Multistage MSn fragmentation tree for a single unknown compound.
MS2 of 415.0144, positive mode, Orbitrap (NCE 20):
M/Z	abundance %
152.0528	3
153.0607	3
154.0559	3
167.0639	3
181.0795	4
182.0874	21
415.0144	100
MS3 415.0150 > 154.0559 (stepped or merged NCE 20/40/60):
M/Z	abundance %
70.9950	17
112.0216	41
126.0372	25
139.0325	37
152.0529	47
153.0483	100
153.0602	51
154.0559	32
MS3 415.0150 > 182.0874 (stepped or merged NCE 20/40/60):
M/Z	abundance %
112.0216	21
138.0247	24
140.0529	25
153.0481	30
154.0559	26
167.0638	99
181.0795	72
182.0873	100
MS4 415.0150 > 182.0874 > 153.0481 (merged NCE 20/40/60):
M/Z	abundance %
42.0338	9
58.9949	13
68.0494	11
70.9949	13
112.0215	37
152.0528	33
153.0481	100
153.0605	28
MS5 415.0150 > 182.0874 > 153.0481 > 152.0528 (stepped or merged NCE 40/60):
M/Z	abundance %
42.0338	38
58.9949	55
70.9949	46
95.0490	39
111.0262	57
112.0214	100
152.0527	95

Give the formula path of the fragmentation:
C16H20BrN2O2S2+ -(C9H10BrO2S)-> C7H10N2S+
C16H20BrN2O2S2+ -(C7H6BrO2S)-> C9H14N2S+ -(C2H5)-> C7H9N2S+
{"adduct": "[M+H]+", "formula": "C16H19BrN2O2S2", "smiles": "Cc1ccc(Br)c(S(=O)(=O)N(C)C2CCCc3nc(C)sc32)c1"}
